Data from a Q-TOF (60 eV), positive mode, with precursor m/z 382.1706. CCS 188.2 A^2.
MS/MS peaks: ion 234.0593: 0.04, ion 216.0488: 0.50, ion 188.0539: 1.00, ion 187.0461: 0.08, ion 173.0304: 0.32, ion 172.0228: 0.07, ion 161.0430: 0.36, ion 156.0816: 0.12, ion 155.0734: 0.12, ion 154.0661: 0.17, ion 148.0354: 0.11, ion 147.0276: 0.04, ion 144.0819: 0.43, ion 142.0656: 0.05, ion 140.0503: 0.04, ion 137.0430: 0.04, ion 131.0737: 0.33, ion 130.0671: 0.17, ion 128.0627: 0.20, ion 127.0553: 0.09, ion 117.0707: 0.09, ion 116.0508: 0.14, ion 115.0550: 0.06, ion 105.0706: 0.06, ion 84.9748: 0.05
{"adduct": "[M+H]+", "formula": "C20H23N5OS", "smiles": "c1(C(=O)N2CCCC(Cn3ccnn3)C2)csc(-c2ccc(C)cc2C)n1", "name": "1-[2-(2,4-dimethylphenyl)-1,3-thiazole-4-carbonyl]-3-[(1H-1,2,3-triazol-1-yl)methyl]piperidine"}
